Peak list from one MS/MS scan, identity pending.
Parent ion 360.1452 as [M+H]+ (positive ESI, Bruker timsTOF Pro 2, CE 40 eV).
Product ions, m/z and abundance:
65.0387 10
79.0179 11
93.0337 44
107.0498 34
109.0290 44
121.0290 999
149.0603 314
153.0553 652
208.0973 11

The [M+H]+ assignment implies a neutral mass of 360.1452 - 1.0073 = 359.1379 Da.
At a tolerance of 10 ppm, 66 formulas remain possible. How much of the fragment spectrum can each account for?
C16H22FNO7 -0.3 ppm, 100%
C12H21N7O4S +1.0 ppm, 100%
C19H21NO6 +2.9 ppm, 100%
Parsimony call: C19H21NO6 (+2.9 ppm, RDBE 10) beats C16H22FNO7, which covers the fragments equally but needs more heteroatom kinds.
Diagnostic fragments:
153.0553 C8H9O3+, loss of C11H13NO3
149.0603 C9H9O2+, loss of C10H13NO4
121.0290 C7H5O2+, loss of C12H17NO4
109.0290 C6H5O2+, loss of C13H17NO4
107.0498 C7H7O+, loss of C12H15NO5
93.0337 C6H5O+, loss of C13H17NO5
Output: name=methyl 2-methyl-5-{[N-methyl-1-(3-methyl-2,3-dihydro-1,4-benzodioxin-2-yl)formamido]methyl}furan-3-carboxylate; formula=C19H21NO6; smiles=COC(=O)c1cc(CN(C)C(=O)C2Oc3ccccc3OC2C)oc1C
